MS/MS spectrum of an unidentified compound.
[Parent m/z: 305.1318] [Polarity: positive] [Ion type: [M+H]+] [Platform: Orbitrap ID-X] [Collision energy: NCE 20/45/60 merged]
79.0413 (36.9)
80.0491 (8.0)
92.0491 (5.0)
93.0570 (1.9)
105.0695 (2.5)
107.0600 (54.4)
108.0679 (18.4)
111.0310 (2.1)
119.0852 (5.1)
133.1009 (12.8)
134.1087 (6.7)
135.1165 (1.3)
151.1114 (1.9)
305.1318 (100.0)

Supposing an [M+H]+ ion, M works out to 305.1318 - 1.0073 = 304.1245 Da.
Elemental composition C16H20N2O2S (-0.1 ppm, RDBE 8), picked from 23 formulas within 5 ppm.
Peak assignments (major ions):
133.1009 C10H13+, loss of C6H8N2O2S
108.0679 C6H8N2+, loss of C10H13O2S
107.0600 C6H7N2+, loss of C10H14O2S
80.0491 C5H6N+, loss of C11H15NO2S
79.0413 C5H5N+, loss of C11H16NO2S
Fragments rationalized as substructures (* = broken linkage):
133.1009 *c1cc(C)c(C)c(C)c1C
108.0679 *NCc1cccnc1
107.0600 *NCc1cccnc1
80.0491 *c1cccnc1
Record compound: (3-pyridylmethyl)[(2,3,4,5-tetramethylphenyl)sulfonyl]amine [C16H20N2O2S] Cc1cc(S(=O)(=O)NCc2cccnc2)c(C)c(C)c1C
